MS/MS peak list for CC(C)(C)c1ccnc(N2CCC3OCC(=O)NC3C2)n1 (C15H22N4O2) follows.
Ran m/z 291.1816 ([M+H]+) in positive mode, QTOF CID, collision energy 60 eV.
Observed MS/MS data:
Large (>30%)	134.0721, 148.0884, 174.1032, 186.1031, 200.1189
Medium (5-30%)	149.0952, 160.0878, 164.1187
Collision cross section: 170.4
